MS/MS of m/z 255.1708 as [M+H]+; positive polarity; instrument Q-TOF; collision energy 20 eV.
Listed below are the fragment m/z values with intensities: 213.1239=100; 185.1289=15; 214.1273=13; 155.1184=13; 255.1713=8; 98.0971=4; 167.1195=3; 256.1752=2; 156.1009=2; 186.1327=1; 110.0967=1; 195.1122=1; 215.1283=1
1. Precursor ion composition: C13H23N2O3+
2. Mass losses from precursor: C3H6 (propene) to 213.1239
3. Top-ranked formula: C13H22N2O3
4. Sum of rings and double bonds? 4
5. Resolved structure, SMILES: CC(C)OCC(=O)N1CC(=O)NC2CCCCC21
